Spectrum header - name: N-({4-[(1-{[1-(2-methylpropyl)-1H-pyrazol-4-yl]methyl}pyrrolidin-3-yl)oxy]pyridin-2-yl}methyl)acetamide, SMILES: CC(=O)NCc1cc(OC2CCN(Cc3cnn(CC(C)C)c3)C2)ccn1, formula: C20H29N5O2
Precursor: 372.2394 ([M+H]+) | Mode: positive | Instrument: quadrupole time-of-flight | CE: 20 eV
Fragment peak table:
strong (>30%): 137.108 [C8H13N2+]
medium (5-30%): 372.239 [C20H30N5O2+] 206.166 [C12H20N3+] 81.045 [C4H5N2+]
Collision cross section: 200.8
